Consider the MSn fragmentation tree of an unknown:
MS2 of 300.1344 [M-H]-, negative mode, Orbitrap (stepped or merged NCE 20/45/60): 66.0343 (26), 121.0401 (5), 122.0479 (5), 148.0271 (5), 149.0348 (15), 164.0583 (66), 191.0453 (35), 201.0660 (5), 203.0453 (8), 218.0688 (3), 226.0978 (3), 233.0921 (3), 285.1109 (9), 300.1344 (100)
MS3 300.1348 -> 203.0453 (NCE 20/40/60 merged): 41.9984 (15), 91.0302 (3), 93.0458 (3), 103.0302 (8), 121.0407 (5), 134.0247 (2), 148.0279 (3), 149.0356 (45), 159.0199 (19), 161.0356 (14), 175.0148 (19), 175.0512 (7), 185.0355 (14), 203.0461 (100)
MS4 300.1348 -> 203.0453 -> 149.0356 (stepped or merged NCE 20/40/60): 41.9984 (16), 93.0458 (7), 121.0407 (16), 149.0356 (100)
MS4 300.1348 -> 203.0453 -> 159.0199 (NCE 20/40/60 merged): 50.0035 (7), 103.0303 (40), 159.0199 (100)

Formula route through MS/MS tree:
C16H18N3O3- -(C6H11N)-> C10H7N2O3- -(C3H2O)-> C7H5N2O2-
C16H18N3O3- -(C6H11N)-> C10H7N2O3- -(C2H4O)-> C8H3N2O2-
- What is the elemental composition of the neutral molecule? C16H19N3O3
- Canonical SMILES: COc1ccc(NC(C)=O)cc1NC(=O)CCn1cccc1
- What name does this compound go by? N-[5-(acetylamino)-2-methoxyphenyl]-3-(1H-pyrrol-1-yl)propanamide
